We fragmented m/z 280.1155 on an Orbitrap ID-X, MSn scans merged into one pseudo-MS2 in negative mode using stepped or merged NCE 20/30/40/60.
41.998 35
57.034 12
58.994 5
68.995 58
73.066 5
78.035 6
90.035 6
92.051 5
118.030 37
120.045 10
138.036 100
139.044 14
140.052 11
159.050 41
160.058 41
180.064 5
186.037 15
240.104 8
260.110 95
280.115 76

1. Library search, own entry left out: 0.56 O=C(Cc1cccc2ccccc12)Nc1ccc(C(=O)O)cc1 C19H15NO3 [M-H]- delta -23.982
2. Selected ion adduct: [M-H]-
3. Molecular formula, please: C12H18F3NO3
4. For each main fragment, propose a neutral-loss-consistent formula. 260.110 C12H16F2NO3-; 138.036 C7H5FNO-; 68.995 CF3-
5. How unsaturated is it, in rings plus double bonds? 3
6. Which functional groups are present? ketone; carbamate; piperidine; trifluoromethyl
7. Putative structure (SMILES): CC(C)(C)OC(=O)N1CCC(C(=O)C(F)(F)F)CC1
